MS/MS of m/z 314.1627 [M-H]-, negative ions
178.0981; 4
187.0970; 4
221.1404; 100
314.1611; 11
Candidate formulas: C8H23ClFN9O (+0.5 ppm), C16H21N5O2 (+1.4 ppm), C11H21F4N5O (+5.6 ppm), C10H23F2N5O4 (-5.8 ppm), C13H25N5O2S (-9.3 ppm); 24 CHNOPSFCl formulas within 10 ppm. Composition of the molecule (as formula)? C16H21N5O2. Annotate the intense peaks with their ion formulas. 221.1404 C11H17N4O-; 187.0970 C10H11N4-; 178.0981 C9H12N3O-. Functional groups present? amide; methoxy; pyrrolidine. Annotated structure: COCc1n[nH]c(C2CN(C(=O)c3cc[nH]c3)CC2C2CC2)n1. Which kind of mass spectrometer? Bruker timsTOF Pro 2. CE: 20/40/60 eV combined. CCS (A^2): 188.9.
